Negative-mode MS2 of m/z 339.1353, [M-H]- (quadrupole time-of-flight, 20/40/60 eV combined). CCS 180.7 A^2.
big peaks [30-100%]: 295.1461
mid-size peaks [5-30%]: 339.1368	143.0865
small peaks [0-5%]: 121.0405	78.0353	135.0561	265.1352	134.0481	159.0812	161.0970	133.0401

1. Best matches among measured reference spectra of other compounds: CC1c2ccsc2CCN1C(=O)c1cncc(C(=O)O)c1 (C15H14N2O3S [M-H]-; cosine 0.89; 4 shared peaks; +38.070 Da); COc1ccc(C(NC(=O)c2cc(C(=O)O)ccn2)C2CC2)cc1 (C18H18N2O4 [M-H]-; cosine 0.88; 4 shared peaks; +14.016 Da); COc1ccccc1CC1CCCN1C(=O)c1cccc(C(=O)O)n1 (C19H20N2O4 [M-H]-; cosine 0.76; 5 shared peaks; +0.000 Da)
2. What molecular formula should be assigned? C19H20N2O4
3. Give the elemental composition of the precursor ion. C19H19N2O4-
4. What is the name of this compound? 6-{[(6-methoxy-1,2,3,4-tetrahydronaphthalen-1-yl)methyl]carbamoyl}pyridine-2-carboxylic acid
5. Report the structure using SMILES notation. COc1ccc2c(c1)CCCC2CNC(=O)c1cccc(C(=O)O)n1
